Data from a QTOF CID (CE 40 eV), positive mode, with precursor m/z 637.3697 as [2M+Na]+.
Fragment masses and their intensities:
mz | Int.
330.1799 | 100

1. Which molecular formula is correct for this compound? C16H25N3O3
